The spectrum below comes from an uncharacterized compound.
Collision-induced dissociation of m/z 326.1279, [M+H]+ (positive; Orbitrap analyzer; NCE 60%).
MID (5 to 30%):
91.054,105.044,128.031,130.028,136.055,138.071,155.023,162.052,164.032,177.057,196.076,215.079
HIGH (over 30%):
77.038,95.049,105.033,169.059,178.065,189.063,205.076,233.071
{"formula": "C21H15N3O", "smiles": "c1cc(C=Nc2ccccc2C(=O)Nc2ccccc2)ccc1C#N", "name": "2-[(4-cyanobenzylidene)amino]-N-phenylbenzamide"}
